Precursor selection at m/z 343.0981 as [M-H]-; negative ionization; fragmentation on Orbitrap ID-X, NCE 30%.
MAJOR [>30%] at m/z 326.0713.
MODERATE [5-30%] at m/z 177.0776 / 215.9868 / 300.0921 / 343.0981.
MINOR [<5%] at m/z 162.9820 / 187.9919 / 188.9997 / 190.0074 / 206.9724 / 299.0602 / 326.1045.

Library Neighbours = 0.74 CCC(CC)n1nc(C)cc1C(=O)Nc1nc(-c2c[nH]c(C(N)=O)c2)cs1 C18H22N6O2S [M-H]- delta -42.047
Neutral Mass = 344.1055
Formula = C15H16N6O2S
Fragments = 326.0713 C15H12N5O2S-; 300.0921 C14H14N5OS-; 299.0602 C14H11N4O2S-; 215.9868 C9H2N3O2S-
Neutral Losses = H3N (ammonia) to 326.0713, CHNO (isocyanic acid) to 300.0921
Smiles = CCn1nc(C)cc1C(=O)Nc1nc(-c2c[nH]c(C(N)=O)c2)cs1
